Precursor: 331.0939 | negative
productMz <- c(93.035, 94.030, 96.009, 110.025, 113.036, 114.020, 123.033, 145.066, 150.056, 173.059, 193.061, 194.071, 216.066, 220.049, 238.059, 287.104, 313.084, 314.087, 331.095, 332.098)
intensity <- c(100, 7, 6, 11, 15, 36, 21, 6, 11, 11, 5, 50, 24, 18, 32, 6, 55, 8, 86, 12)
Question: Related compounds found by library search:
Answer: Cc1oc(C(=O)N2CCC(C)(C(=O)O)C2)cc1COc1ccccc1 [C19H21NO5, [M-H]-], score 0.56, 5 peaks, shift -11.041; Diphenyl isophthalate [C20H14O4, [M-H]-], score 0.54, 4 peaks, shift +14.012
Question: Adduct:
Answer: [M-H]-
Question: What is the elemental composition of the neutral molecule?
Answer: C16H16N2O6
Question: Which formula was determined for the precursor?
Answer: C16H15N2O6-
Question: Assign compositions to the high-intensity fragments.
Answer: 313.084 C16H13N2O5-; 238.059 C10H10N2O5-; 220.049 C10H8N2O4-; 216.066 C12H10NO3-; 194.071 C9H10N2O3-; 123.033 C6H5NO2-; 114.020 C4H4NO3-; 93.035 C6H5O-
Question: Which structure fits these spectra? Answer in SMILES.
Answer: NC(=O)CC(NC(=O)c1ccc(COc2ccccc2)o1)C(=O)O
Question: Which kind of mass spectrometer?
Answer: Bruker timsTOF Pro 2
Question: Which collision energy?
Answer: stepped 20/40/60 eV
Question: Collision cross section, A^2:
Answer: 181.0
